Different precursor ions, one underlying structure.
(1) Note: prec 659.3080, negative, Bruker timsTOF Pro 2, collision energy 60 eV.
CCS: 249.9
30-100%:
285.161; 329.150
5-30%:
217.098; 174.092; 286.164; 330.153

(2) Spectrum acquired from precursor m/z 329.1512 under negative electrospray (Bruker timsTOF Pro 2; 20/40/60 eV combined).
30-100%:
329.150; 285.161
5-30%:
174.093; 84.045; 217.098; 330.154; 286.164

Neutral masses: 330.1576 from 659.3080 as [2M-H]-, 330.1585 from 329.1512 as [M-H]-.
1. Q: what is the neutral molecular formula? C18H22N2O4
2. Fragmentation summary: from the [M-H]- precursor, 285.161 C17H21N2O2-, 217.098 C12H13N2O2-, 174.093 C11H12NO-, 84.045 C4H6NO-
3. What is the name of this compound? 3-methyl-1-{4-[(2-oxopyrrolidin-1-yl)methyl]benzoyl}pyrrolidine-3-carboxylic acid
4. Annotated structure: CC1(C(=O)O)CCN(C(=O)c2ccc(CN3CCCC3=O)cc2)C1
